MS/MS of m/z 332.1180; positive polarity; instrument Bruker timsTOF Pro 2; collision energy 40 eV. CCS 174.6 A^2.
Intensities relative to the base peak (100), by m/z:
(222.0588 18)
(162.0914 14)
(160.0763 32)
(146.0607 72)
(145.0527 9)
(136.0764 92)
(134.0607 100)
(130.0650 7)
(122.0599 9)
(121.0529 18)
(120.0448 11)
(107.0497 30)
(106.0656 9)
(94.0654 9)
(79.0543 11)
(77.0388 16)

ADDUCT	[M+H]+
FORMULA	C15H17N5O2S
SMILES	C=CCn1nnnc1SC1CCN(c2ccccc2OC)C1=O
